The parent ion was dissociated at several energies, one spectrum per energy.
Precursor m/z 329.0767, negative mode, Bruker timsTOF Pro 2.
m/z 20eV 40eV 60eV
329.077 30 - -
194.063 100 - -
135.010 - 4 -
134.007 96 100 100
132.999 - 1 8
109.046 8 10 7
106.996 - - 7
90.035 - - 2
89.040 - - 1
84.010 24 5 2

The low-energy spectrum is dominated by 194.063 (C10H9FNO2-), the high-energy spectrum by 134.007 (C7H4NS-).
Identify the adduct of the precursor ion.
[M-H]-
What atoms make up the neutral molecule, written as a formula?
C17H15FN2O2S
Please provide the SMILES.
O=C(NC(CO)Cc1cccc(F)c1)c1snc2ccccc12
Title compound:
N-[1-(3-fluorophenyl)-3-hydroxypropan-2-yl]-2,1-benzothiazole-3-carboxamide
